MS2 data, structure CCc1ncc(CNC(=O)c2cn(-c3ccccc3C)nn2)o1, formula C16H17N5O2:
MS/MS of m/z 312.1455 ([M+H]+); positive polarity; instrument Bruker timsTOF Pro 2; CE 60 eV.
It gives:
65.0392 : 55; 71.0612 : 52 [C3H7N2+]; 77.0394 : 425 [C6H5+]; 81.0456 : 201 [C4H5N2+]; 82.0660 : 62 [C5H8N+]; 91.0550 : 879 [C7H7+]; 97.0404 : 64 [C4H5N2O+]; 103.0549 : 696; 106.0661 : 71; 111.0686 : 181; 117.0578 : 257; 118.0654 : 151; 128.0520 : 166; 130.0656 : 999; 142.0537 : 145 [C9H6N2+]; 153.0666 : 76 [C7H9N2O2+]; 157.0764 : 105; 158.0608 : 125; 168.0689 : 102; 195.0794 : 49
